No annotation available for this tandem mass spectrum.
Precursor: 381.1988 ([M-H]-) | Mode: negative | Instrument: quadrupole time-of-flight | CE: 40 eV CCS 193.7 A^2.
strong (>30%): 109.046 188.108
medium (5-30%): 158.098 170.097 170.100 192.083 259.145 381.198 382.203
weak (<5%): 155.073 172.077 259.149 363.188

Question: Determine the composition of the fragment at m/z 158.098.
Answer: C11H12N-
Question: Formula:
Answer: C23H27FN2O2
Question: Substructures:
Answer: amide; aniline nitrogen; benzene ring; aryl fluoride
Question: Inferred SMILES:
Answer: CC(C(=O)NCCc1ccc(F)cc1)N1CC2(CCOCC2)c2ccccc21
Question: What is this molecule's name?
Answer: 2-{1,2-dihydrospiro[indole-3,4'-oxan]-1-yl}-N-[2-(4-fluorophenyl)ethyl]propanamide
